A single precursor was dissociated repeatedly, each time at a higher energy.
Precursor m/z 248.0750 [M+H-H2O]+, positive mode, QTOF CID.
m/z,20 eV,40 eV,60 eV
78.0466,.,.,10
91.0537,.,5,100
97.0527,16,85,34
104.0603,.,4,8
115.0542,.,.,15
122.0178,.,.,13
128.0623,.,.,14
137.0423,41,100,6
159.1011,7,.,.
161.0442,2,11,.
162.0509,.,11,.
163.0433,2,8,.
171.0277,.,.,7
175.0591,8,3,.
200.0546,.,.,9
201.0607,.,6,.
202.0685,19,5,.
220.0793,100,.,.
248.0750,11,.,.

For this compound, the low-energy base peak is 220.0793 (C12H14NOS+) and the high-energy base peak is 91.0537 (C7H7+).
Fragments	220.0793 C12H14NOS+; 202.0685 C12H12NS+; 137.0423 C8H9S+; 122.0178 C7H6S+; 97.0527 C5H7NO+; 91.0537 C7H7+
Formula	C13H15NO3S
Smiles	Cc1ccccc1SCC(=O)NC1(C(=O)O)CC1
Name	1-{2-[(2-methylphenyl)sulfanyl]acetamido}cyclopropane-1-carboxylic acid
